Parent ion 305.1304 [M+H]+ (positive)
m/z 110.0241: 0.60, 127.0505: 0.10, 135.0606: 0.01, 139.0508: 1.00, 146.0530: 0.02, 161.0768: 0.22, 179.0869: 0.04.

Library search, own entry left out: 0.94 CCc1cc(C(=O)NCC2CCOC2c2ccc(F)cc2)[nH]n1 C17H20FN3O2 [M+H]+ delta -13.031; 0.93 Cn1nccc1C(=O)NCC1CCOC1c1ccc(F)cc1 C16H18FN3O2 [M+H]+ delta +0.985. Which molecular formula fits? C16H17FN2O3. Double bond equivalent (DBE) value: 9. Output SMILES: N(CC1CCOC1c1ccc(F)cc1)C(=O)c1ncoc1C. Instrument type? Bruker timsTOF Pro 2. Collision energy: 20 eV. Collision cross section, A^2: 167.4.
